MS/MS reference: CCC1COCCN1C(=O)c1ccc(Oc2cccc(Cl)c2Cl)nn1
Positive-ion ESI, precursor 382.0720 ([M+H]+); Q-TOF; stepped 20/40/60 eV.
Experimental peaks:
382.072, 999 = C17H18Cl2N3O3+; 310.015, 727 = C13H10Cl2N3O2+; 132.961, 439 = C5H3Cl2+
182.977, 322; 266.975, 320; 265.989, 300 = C11H6Cl2N3O+
160.956, 283 = C6H3Cl2O+; 328.025, 207 = C13H12Cl2N3O3+
